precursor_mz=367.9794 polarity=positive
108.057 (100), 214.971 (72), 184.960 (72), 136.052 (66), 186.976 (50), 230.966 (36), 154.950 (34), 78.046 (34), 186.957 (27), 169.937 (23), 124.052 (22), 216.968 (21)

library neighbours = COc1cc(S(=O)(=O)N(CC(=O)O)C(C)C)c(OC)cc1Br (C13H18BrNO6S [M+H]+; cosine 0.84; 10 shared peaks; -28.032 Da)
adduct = [M+H]+
neutral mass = 366.9725
formula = C11H14BrNO6S
fragments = 214.971 C8H8BrO2+; 186.976 C7H8BrO+; 184.960 C7H6BrO+; 169.937 C6H3BrO+; 154.950 C6H4Br+; 136.052 C8H8O2+; 108.057 C7H8O+
name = 3-(4-bromo-2,5-dimethoxybenzenesulfonamido)propanoic acid
smiles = COc1cc(S(=O)(=O)NCCC(=O)O)c(OC)cc1Br
instrument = Bruker timsTOF Pro 2
collision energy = 40 eV
ccs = 171.3
